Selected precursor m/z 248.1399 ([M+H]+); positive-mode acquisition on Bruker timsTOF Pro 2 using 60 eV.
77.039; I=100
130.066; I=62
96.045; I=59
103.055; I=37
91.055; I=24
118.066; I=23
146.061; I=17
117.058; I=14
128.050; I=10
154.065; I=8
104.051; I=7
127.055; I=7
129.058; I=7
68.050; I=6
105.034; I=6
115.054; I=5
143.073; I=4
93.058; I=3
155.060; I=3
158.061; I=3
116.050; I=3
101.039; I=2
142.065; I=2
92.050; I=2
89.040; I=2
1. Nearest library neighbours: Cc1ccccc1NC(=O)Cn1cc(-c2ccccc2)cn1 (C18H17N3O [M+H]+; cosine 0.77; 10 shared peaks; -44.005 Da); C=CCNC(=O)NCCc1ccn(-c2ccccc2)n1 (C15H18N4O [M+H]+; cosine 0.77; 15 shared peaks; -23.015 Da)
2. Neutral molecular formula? C13H17N3O2
3. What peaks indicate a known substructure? 105.034 = benzoyl; 77.039 = phenyl
4. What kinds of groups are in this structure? amide; lactam; aniline nitrogen; benzene ring
5. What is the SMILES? CNC(=O)c1ccccc1NC1CCN(C)C1=O
